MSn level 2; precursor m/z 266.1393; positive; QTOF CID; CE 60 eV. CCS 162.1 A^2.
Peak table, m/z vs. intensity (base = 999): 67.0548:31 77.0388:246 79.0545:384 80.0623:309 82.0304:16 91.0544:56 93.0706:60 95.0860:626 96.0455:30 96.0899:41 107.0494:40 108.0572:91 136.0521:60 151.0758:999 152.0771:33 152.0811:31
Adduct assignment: [M+H]+
Calculated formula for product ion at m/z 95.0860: C7H11+
Proposed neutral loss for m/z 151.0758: C5H9NO2
Determine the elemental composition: C14H19NO4
Annotation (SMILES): CCc1cc(C(=O)N2CCC(C(=O)O)C2)oc1CC
